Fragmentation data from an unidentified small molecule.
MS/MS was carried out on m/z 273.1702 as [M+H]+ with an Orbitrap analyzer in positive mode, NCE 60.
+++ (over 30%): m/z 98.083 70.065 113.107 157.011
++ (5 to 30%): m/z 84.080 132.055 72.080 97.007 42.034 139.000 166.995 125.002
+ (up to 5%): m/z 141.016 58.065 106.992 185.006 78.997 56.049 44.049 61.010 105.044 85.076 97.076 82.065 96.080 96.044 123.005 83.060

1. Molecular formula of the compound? C15H20N4O
2. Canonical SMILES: CC1CN(Cc2nc(Cc3ccccc3)no2)CCN1
